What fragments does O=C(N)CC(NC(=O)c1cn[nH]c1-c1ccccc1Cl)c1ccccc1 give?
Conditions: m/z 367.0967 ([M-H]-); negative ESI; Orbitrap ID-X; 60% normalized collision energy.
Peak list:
41.9984;100 <CNO->
177.0228;86 <C9H6ClN2->
184.0518;39 <C10H6N3O->
58.0297;26 <C2H4NO->
202.0180;15 <C10H5ClN3->
169.0410;15 <C10H5N2O->
141.0460;9 <C9H5N2->
166.0413;4 <C10H4N3->
220.0289;4 <C10H7ClN3O->
272.0834;4 <C17H10N3O->
65.0144;4 <C3HN2->
156.0456;3 <C10H6NO->
41.0031;3 <C2HO->
65.9984;3 <C3NO->
183.0438;3
168.0333;2
159.0566;2
157.0410;2
